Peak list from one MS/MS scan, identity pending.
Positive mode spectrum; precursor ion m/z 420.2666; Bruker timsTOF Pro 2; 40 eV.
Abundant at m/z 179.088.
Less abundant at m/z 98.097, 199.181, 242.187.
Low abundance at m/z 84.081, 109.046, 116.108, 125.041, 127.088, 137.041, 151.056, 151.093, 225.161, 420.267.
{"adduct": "[M+H]+", "formula": "C23H34FN3O3", "groups": "tertiary amine; urea; benzene ring; piperidine; pyrrolidine; aryl fluoride", "smiles": "CC1(C)CC(NC(=O)N2CCC(OCCN3CCCC3)CC2)c2ccc(F)cc2O1"}
